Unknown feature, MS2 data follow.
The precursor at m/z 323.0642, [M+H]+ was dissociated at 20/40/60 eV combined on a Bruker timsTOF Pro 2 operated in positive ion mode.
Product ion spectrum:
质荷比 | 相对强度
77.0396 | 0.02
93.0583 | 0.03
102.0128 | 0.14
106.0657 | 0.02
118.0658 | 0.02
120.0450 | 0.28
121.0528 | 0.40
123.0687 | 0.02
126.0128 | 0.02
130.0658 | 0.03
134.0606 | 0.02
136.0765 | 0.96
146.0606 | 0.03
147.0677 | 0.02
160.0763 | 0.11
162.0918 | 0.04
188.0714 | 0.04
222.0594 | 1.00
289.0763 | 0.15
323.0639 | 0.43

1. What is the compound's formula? C13H14N4O2S2
2. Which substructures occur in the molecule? lactam, methoxy, aniline nitrogen, thioether, benzene ring
3. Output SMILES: COc1ccccc1N1CCC(Sc2nnc(N)s2)C1=O
